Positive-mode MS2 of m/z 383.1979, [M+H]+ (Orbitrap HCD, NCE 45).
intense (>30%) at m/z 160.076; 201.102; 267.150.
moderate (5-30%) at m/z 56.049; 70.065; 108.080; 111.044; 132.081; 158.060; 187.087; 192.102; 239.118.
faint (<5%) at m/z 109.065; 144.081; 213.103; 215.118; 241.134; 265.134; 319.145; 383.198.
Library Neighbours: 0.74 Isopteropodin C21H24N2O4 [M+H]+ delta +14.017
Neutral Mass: 382.1893
Candidate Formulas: C12H27FN8O3S (-1.2 ppm), C20H31FN2S2 (-1.7 ppm), C16H28F2N2O6 (-2.4 ppm), C22H26N2O4 (+3.6 ppm); 34 CHNOPSFCl formulas within 5 ppm
Formula: C22H26N2O4
Precursor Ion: C22H27N2O4+
Groups: ester; lactam; methoxy; tertiary amine; benzene ring; piperidine; pyrrolidine
Smiles: C=CC1CN2CCC3(C(=O)Nc4ccccc43)C2CC1C(=COC)C(=O)OC
Main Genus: Uncaria
